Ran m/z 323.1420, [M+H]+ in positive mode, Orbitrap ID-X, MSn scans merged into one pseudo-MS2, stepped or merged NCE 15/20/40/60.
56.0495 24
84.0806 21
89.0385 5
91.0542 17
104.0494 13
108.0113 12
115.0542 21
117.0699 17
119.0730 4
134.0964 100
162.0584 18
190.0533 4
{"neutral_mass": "322.1351", "formula": "C16H22N2O3S", "fragments": "162.0584 C6H12NO2S+, 134.0964 C9H12N+, 115.0542 C9H7+, 84.0806 C5H10N+, 56.0495 C3H6N+", "diagnostic_ions": "84.0806 = tetrahydropyridinium (piperidine type)", "rdbe": "7", "smiles": "CS(=O)(=O)N1CCC(C(=O)NC2(c3ccccc3)CC2)CC1"}
